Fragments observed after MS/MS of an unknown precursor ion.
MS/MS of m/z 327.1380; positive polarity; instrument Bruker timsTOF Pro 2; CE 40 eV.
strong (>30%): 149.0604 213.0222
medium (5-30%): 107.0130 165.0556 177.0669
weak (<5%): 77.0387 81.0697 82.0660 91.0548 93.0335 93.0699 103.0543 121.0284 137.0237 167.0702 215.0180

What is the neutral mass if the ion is [M+H]+? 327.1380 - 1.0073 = 326.1307 Da.
Of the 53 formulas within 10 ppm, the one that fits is C15H22N2O4S (+2.1 ppm, RDBE 6).
Fragments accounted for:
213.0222 C9H9O4S+, loss of C6H14N2
149.0604 C9H9O2+, loss of C6H14N2O2S
121.0284 C7H5O2+, loss of C8H18N2O2S
107.0130 C6H3O2+, loss of C9H20N2O2S
91.0548 C7H7+, loss of C8H16N2O4S
77.0387 C6H5+, loss of C9H18N2O4S; phenyl
Match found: C15H22N2O4S / CC1CC(N)CCN1S(=O)(=O)c1ccc2c(c1)OCCCO2
Stereo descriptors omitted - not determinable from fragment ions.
